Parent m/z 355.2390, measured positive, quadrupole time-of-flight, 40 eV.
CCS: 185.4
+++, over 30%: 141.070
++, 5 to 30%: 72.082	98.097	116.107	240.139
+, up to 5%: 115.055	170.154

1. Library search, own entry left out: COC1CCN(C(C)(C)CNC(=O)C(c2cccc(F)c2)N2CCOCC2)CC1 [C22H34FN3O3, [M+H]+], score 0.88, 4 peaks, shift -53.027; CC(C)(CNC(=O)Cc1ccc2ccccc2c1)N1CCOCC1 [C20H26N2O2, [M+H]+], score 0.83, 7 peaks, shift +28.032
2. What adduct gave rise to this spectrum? [M+H]+
3. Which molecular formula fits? C22H30N2O2
4. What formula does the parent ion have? C22H31N2O2+
5. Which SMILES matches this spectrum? CC1CN(C(C)(C)CNC(=O)Cc2cccc3ccccc23)CC(C)O1
